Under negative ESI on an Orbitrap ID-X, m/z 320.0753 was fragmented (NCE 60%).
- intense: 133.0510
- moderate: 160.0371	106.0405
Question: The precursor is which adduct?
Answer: [M-H]-
Question: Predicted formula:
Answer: C14H10F3N5O
Question: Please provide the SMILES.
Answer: O=C(Nc1cccc(C(F)(F)F)c1)Nc1cccn2ncnc12
Question: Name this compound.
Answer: 3-{[1,2,4]TRIAZOLO[1,5-A]PYRIDIN-8-YL}-1-[3-(TRIFLUOROMETHYL)PHENYL]UREA
